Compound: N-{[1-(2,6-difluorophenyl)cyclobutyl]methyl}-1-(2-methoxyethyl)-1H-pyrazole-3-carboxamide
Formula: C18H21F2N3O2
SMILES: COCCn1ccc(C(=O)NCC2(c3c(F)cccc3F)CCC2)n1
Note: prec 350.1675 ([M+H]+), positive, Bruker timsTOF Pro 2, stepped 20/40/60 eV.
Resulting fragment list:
Intense [>30%]: 127.0365,153.0670,350.1678
Moderate [5-30%]: 95.0247,170.0935
Faint [<5%]: 181.0833
Collision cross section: 180.5
